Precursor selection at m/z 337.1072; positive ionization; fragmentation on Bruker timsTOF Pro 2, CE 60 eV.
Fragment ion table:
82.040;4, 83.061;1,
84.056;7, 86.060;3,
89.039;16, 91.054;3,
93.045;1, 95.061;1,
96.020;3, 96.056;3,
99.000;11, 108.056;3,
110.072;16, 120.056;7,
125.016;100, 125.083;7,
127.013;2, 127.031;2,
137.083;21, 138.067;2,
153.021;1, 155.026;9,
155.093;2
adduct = [M+H]+
neutral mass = 336.0989
fragments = 155.026 C8H8ClO+; 137.083 C6H9N4+; 125.083 C5H9N4+; 125.016 C7H6Cl+; 110.072 C5H8N3+; 99.000 C5H4Cl+; 89.039 C7H5+; 84.056 C3H6N3+
formula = C15H17ClN4O3
rdbe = 9
smiles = c1(C2OCCC2NC(=O)Cc2cc(Cl)ccc2OC)ncn[nH]1
